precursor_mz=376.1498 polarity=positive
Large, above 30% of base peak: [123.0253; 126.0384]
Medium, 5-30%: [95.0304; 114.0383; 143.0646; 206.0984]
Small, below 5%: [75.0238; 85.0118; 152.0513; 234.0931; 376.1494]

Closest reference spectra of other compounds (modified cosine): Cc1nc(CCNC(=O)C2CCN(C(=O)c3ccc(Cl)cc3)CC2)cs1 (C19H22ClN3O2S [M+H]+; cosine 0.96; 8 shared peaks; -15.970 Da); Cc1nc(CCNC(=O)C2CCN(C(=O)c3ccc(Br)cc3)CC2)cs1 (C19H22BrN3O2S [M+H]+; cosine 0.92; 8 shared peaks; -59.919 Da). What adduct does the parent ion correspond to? [M+H]+. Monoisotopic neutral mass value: 375.1417. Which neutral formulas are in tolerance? C19H22FN3O2S (+2.3 ppm), C12H25ClF2N5O2P (+6.1 ppm), C17H26ClNO6 (-6.2 ppm), C17H30NO2PS2 (-8.1 ppm), C9H17F4N9O3 (+9.3 ppm); 98 CHNOPSFCl formulas within 10 ppm. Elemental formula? C19H22FN3O2S. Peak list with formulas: 206.0984 C12H13FNO+, 95.0304 C6H4F+. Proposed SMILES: Cc1nc(CCNC(=O)C2CCN(C(=O)c3ccc(F)cc3)CC2)cs1. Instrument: Bruker timsTOF Pro 2. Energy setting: 40 eV. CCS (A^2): 179.8.
